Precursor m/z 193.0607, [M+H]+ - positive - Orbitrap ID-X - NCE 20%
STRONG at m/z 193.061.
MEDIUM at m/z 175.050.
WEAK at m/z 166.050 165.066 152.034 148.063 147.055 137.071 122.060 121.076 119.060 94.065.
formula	C9H8N2O3
smiles	Cn1cc(-c2ccc(C(=O)O)o2)cn1
name	5-(1-Methyl-1H-pyrazol-4-yl)furan-2-carboxylic acid
